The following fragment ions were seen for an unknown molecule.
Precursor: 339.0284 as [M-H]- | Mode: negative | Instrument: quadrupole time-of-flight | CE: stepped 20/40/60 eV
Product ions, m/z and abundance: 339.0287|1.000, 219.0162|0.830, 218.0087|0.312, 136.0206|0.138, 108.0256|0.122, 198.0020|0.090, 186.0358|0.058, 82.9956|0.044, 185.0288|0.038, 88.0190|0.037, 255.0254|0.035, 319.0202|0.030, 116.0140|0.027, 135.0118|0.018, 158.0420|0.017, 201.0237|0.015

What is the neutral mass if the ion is [M-H]-? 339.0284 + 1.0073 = 340.0357 Da.
formula_candidates=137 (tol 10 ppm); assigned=C14H13FN2O3S2; error=+1.5 ppm; rdbe=9
Fragment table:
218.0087 C11H5FNOS-, loss of C3H7NO2S
198.0020 C11H4NOS-, loss of C3H8FNO2S
136.0206 C7H3FNO-, loss of C7H9NO2S2
108.0256 C6H3FN-, loss of C8H9NO3S2
82.9956 C4H3S-, loss of C10H9FN2O3S
Fragments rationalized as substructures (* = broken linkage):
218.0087 *c1cc(NC(=O)c2ccsc2)ccc1F
198.0020 *c1ccc(NC(=O)c2ccsc2)cc1*
136.0206 *C(=O)Nc1ccc(F)c(*)c1
108.0256 *Nc1ccc(F)c(*)c1
Confirmed: C1(NS(=O)(=O)c2cc(NC(=O)c3ccsc3)ccc2F)CC1 (C14H13FN2O3S2).
